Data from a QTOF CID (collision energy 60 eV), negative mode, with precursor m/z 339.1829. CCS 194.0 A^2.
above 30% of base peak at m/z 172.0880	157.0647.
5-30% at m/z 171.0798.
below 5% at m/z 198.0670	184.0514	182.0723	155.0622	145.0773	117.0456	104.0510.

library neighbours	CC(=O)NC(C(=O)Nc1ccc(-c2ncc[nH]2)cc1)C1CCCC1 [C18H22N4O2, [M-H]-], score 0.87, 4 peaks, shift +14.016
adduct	[M-H]-
neutral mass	340.1899
formula	C19H24N4O2
smiles	CCCC(=O)N1CCCC1C(=O)Nc1ccc(-c2ncc(C)[nH]2)cc1
